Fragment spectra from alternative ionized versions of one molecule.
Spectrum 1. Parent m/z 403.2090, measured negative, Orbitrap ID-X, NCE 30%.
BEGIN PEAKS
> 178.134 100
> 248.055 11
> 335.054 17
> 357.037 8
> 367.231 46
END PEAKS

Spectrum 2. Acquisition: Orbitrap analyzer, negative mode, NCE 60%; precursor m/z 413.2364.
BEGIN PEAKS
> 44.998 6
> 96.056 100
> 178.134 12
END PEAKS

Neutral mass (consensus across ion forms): 368.2396 from 403.2090 as [M+Cl]-, 368.2382 from 413.2364 as [M+HCOO]-
Question: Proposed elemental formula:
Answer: C19H30F2N4O
Question: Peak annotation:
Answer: from the [M+HCOO]- precursor, 178.134 C10H16N3-, 96.056 C4H6N3-
Question: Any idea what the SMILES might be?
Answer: Cc1cn(C2CCCCC2)nc1NC(=O)NC(C)C1CCC(F)(F)CC1
